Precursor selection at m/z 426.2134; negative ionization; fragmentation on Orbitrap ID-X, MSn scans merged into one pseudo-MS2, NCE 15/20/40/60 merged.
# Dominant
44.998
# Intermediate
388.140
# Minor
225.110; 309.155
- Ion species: [M+HCOO]-
- Neutral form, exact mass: 381.2165
- Which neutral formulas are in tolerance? C15H32ClN5O4 (+2.4 ppm), C21H27N5O2 (-3.4 ppm), C12H29FN9O2P (-3.6 ppm), C13H29ClFN9O (-4.1 ppm); 18 CHNOPSFCl formulas within 5 ppm
- Suggest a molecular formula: C21H27N5O2
- SMILES: O=C(NC1CCCCC1)c1cn(CC2CC(=O)N(Cc3ccccc3)C2)nn1
